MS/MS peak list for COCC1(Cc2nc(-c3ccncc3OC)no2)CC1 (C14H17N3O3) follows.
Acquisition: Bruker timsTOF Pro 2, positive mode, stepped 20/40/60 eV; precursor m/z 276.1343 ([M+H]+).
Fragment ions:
strong (>30%): 120.045 [C7H6NO+] 276.135 [C14H18N3O3+]
medium (5-30%): 93.045 [C5H5N2+] 121.041 [C6H5N2O+] 135.054 136.052 [C6H6N3O+] 151.051 [C7H7N2O2+]
weak (<5%): 92.037 [C5H4N2+] 94.029 [C5H4NO+] 95.037 [C5H5NO+] 150.067 [C7H8N3O+] 162.030 [C7H4N3O2+]
